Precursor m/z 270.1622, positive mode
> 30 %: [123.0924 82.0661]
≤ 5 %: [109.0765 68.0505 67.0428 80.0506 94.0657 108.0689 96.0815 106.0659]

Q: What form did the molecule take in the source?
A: [M+H]+
Q: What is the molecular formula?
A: C13H20FN3O2
Q: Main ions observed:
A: 109.0765 C6H9N2+, 82.0661 C5H8N+, 68.0505 C4H6N+
Q: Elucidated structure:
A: Cc1nn(C)c(C)c1CC(=O)N1CC(F)CC1CO
Q: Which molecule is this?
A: 1-[(2S,4S)-4-fluoro-2-(hydroxymethyl)pyrrolidin-1-yl]-2-(1,3,5-trimethyl-1H-pyrazol-4-yl)ethan-1-one
Q: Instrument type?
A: Bruker timsTOF Pro 2
Q: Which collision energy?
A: 60 eV
Q: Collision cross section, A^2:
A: 163.8
